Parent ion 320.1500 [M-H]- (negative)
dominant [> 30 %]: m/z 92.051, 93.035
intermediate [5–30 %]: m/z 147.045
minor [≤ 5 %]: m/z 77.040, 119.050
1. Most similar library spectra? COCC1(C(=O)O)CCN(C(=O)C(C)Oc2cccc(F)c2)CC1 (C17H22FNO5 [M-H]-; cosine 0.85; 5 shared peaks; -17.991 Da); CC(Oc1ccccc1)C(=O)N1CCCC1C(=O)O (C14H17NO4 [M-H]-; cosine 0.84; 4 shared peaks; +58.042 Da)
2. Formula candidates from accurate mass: C17H23NO5 (-1.1 ppm), C10H23N7O3S (-3.2 ppm), C8H22F3N7OS (+4.4 ppm); 27 CHNOPSFCl formulas within 10 ppm
3. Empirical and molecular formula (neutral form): C17H23NO5
4. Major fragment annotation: 147.045 C9H7O2-, 119.050 C8H7O-, 93.035 C6H5O-, 92.051 C6H6N-
5. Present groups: carboxylic acid; amide; methoxy; benzene ring; piperidine
6. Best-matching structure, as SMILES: COCC1(C(=O)O)CCN(C(=O)C(C)Oc2ccccc2)CC1
7. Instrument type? Bruker timsTOF Pro 2
8. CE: 60 eV
9. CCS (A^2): 181.3
